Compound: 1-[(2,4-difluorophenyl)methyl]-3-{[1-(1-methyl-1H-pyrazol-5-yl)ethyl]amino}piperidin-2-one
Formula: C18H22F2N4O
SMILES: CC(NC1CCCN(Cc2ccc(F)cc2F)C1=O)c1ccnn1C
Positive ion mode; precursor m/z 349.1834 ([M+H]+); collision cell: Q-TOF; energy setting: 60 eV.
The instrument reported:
82.0666|21 = C5H8N+
109.0763|100 = C6H9N2+
127.0335|39 = C7H5F2+
145.0422|4
192.0626|5 = C11H8F2N+
Collision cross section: 253.9
